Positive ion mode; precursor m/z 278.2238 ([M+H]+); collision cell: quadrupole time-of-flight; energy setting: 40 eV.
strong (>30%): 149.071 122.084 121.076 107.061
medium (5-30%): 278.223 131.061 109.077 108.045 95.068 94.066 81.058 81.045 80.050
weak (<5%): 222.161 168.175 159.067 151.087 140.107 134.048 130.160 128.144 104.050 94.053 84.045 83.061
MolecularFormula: C16H27N3O
Compound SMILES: CCCCN(CCCC)C(=O)C1CC1c1cncn1C
